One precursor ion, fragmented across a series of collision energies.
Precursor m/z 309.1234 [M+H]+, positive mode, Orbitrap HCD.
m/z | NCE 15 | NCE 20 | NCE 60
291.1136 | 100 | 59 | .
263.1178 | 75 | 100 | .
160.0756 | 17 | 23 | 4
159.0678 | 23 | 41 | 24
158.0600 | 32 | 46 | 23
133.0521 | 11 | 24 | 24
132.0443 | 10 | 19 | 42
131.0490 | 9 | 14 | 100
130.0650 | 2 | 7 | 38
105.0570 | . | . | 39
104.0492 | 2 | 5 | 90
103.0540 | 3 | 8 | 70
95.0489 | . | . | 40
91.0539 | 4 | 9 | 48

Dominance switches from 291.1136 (C18H15N2O2+) to 131.0490 (C9H7O+) across the collision energy range.
Can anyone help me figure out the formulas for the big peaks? 291.1136 C18H15N2O2+; 263.1178 C17H15N2O+; 160.0756 C10H10NO+; 159.0678 C10H9NO+; 158.0600 C10H8NO+; 133.0521 C8H7NO+; 132.0443 C8H6NO+; 131.0490 C9H7O+. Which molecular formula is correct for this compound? C18H16N2O3. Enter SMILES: C#CCOc1ccccc1C=NNC(=O)C(O)c1ccccc1.
